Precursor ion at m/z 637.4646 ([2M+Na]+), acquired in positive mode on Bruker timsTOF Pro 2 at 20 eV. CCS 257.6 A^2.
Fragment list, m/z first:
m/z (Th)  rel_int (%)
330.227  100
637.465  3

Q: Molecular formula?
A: C16H29N5O
